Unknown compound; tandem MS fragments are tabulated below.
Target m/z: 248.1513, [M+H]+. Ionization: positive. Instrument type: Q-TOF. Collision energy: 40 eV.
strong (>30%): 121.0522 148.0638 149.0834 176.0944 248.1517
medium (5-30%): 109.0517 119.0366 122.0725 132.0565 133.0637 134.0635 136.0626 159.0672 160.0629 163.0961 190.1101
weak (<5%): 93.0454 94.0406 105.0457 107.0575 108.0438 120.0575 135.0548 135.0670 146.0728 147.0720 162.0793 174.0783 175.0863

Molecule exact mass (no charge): 247.1433
What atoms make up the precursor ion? C12H18N5O+
Peak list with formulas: 190.1101 C9H12N5+; 176.0944 C8H10N5+; 148.0638 C6H6N5+; 136.0626 C5H6N5+; 121.0522 C5H5N4+
Peak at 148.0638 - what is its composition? C6H6N5+
Fragment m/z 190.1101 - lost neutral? C3H6O
Give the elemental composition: C12H17N5O
Q: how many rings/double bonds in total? 7
Functional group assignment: aniline nitrogen, morpholine, pyrazole, pyrimidine
Structure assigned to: 2-ethyl-6-methyl-4-{1H-pyrazolo[3,4-d]pyrimidin-4-yl}morpholine
Output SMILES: CCC1CN(c2ncnc3[nH]ncc23)CC(C)O1
